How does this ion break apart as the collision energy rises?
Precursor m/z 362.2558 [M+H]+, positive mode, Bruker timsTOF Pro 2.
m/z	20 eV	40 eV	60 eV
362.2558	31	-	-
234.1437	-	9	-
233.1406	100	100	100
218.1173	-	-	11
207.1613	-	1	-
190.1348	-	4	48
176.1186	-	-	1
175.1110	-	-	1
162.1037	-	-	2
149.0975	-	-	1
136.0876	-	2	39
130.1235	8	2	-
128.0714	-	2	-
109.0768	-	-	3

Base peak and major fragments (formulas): 233.1406 C12H17N4O+, 190.1348 C11H16N3+, 136.0876 C7H10N3+. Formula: C19H31N5O2. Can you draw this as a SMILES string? CCc1cc(N2CCC(NC(=O)N3CCCCC3CCO)CC2)ncn1.
